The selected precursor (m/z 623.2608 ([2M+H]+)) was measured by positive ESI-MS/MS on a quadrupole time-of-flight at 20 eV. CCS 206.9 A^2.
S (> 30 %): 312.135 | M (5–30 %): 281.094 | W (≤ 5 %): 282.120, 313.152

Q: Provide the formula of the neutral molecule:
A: C17H17N3O3
Q: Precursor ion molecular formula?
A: C34H35N6O6+
Q: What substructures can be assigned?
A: amide, benzene ring
Q: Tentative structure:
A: CNC(=O)c1ccc(NC(=O)c2ccc(NC(C)=O)cc2)cc1
